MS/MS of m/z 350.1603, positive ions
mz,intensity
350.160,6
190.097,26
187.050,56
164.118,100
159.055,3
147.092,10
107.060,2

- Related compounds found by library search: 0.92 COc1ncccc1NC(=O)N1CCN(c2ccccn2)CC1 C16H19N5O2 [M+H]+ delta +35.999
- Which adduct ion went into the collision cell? [M+H]+
- Empirical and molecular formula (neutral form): C19H19N5O2
- Which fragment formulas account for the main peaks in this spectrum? 190.097 C10H12N3O+, 187.050 C10H7N2O2+, 164.118 C9H14N3+, 147.092 C9H11N2+
- Lost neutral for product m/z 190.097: C9H8N2O
- Notes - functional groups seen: amide; benzene ring; pyridine; pyrrolidine
- SMILES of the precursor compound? O=C(Cc1n[nH]c(=O)c2ccccc12)NC1CCN(c2ccccn2)C1
- Instrument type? Orbitrap ID-X
- Energy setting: 30% (normalized)
